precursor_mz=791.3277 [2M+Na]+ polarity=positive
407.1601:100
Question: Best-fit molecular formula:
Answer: C22H20N6O
Question: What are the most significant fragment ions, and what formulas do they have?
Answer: 407.1601 C22H20N6NaO+
Question: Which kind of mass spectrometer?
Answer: Bruker timsTOF Pro 2
Question: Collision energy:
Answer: stepped 20/40/60 eV
Question: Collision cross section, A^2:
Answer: 288.7
